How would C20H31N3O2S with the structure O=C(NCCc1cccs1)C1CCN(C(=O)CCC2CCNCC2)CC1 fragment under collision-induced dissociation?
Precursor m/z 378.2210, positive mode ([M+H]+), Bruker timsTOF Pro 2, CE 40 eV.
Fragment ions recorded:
mass:84.0807 intensity:10 annotation:C5H10N+; mass:95.0855 intensity:4 annotation:C7H11+; mass:96.0805 intensity:3 annotation:C6H10N+; mass:111.0267 intensity:5 annotation:C6H7S+; mass:112.0761 intensity:100 annotation:C6H10NO+; mass:122.0967 intensity:15 annotation:C8H12N+; mass:128.0534 intensity:3 annotation:C6H10NS+; mass:140.1075 intensity:71 annotation:C8H14NO+; mass:239.1218 intensity:48 annotation:C12H19N2OS+; mass:241.1192 intensity:3; mass:361.1943 intensity:3 annotation:C20H29N2O2S+
Ion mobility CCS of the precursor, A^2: 186.9
